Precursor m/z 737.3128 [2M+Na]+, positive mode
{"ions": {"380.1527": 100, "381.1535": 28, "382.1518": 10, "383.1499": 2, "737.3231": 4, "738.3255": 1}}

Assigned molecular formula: C18H23N5OS
Which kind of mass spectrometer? Bruker timsTOF Pro 2
Collision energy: 20 eV
Collision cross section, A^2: 261.9
